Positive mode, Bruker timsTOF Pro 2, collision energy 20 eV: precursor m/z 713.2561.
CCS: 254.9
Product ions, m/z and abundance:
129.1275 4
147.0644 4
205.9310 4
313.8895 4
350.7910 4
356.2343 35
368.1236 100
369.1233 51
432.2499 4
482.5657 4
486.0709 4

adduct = [2M+Na]+
formula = C17H19N3O5
smiles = COCC1CN(C(=O)c2cc(C(=O)O)nn2-c2ccccc2)CCO1
name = 5-[2-(methoxymethyl)morpholine-4-carbonyl]-1-phenyl-1H-pyrazole-3-carboxylic acid
